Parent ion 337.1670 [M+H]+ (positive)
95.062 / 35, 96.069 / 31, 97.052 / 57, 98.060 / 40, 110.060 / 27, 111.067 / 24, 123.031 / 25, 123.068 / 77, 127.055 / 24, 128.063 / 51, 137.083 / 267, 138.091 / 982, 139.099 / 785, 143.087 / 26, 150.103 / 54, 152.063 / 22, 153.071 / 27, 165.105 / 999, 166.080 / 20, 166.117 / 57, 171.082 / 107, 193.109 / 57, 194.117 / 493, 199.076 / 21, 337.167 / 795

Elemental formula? C19H20N4O2. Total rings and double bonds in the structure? 12. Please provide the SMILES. CC(Oc1cccc2ccccc12)C(=O)Nc1nnc2n1CCCC2. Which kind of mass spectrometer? Bruker timsTOF Pro 2. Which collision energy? 20/40/60 eV combined. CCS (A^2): 175.7.
